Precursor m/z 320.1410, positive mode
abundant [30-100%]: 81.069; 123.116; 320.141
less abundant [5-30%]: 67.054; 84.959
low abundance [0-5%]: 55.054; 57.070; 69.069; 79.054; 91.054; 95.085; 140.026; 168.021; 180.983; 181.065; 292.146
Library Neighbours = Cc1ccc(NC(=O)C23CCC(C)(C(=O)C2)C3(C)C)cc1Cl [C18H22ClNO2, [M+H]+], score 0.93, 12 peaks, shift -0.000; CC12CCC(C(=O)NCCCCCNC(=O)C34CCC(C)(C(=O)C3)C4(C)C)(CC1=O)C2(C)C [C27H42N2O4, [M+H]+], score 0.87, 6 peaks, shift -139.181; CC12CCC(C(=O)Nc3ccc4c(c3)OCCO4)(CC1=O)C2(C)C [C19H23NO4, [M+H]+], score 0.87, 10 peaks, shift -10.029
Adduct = [M+H]+
Candidate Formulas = C18H22ClNO2 (-0.6 ppm), C12H22F4NO2P (+4.1 ppm), C10H19FN7O2P (+4.8 ppm); 21 CHNOPSFCl formulas within 5 ppm
Formula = C18H22ClNO2
Diagnostic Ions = 57.070 = butyl cation
Rdbe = 8
Groups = amide, ketone, benzene ring, aryl chloride
Smiles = Cc1c(Cl)cccc1NC(=O)C12CCC(C)(C(=O)C1)C2(C)C
Name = N-(3-chloro-2-methylphenyl)-4,7,7-trimethyl-3-oxobicyclo[2.2.1]heptane-1-carboxamide
Instrument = Orbitrap ID-X
Collision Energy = merged NCE 20/45/60
